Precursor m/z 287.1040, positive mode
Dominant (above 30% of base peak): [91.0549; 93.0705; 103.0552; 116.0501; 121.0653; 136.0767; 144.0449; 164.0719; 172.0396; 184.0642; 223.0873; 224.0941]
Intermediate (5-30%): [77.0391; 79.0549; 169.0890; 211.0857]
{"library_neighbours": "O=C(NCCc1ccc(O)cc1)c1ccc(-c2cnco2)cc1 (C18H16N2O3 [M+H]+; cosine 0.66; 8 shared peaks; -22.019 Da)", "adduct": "[M+H]+", "neutral_mass": "286.0954", "candidate_formulas": "C9H16F2N2O6 (-3.2 ppm), C15H14F4O (-4.7 ppm), C15H14N2O4 (+4.8 ppm); 38 CHNOPSFCl formulas within 10 ppm", "formula": "C15H14N2O4", "name": "5-[2-(furan-2-yl)pyrrolidine-1-carbonyl]pyridine-2-carboxylic acid", "smiles": "O=C(O)c1ccc(C(=O)N2CCCC2c2ccco2)cn1", "instrument": "Bruker timsTOF Pro 2", "collision_energy": "40 eV", "ccs": "163.3"}
